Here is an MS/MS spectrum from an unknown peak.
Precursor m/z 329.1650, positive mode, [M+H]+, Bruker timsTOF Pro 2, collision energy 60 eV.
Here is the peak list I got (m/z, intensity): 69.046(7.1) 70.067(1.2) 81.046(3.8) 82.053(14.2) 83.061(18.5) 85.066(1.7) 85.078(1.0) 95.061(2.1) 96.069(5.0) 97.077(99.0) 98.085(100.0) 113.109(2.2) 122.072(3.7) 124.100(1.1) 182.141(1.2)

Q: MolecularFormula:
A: C14H24N4O3S
Q: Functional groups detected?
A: tertiary amine; sulfonamide; piperazine; imidazole
Q: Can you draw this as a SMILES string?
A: CN1CCN(S(=O)(=O)CC2CCCCO2)CC1c1ncc[nH]1
